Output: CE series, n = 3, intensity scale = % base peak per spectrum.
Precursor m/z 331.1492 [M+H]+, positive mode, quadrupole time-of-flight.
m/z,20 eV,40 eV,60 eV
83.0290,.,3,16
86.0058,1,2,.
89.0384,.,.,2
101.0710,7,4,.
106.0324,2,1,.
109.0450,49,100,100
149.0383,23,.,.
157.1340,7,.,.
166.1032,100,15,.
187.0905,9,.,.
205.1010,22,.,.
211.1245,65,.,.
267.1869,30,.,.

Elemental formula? C15H23FN2O3S. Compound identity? N-tert-butyl-2-[N-ethyl(3-fluorophenyl)methanesulfonamido]acetamide. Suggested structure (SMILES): CCN(CC(=O)NC(C)(C)C)S(=O)(=O)Cc1cccc(F)c1.
